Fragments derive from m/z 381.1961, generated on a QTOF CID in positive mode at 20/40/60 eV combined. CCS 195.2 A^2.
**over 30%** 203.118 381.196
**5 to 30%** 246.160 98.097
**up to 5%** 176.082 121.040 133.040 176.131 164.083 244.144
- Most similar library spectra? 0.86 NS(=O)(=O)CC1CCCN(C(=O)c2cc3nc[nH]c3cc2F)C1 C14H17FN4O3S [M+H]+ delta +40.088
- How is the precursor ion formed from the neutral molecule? [M+H]+
- Formula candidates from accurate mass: C18H28N4O3S (+1.6 ppm), C15H27ClF2N6O (-3.9 ppm), C19H29N2O4P (+6.1 ppm); 64 CHNOPSFCl formulas within 10 ppm
- What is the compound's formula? C18H28N4O3S
- Main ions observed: 246.160 C14H20N3O+, 203.118 C12H15N2O+, 176.082 C9H10N3O+, 121.040 C6H5N2O+, 98.097 C6H12N+
- Index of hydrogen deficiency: 7
- What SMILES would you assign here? O=C(NCCN1CCS(=O)(=O)CC1)c1ccc(N2CCCCCC2)nc1
